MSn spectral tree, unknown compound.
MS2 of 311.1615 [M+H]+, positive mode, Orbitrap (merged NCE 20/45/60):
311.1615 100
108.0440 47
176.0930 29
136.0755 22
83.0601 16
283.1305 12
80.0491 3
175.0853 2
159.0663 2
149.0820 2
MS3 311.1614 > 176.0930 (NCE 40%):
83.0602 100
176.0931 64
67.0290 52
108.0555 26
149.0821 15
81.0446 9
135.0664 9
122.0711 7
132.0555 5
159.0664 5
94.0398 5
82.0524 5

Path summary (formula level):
C16H19N6O+ -(C8H9NO)-> C8H10N5+
Based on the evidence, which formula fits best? C16H18N6O. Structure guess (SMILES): CCOc1ccc(CNc2cc(-n3ccnc3C)ncn2)cn1. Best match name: N-[(6-ethoxypyridin-3-yl)methyl]-6-(2-methyl-1H-imidazol-1-yl)pyrimidin-4-amine.
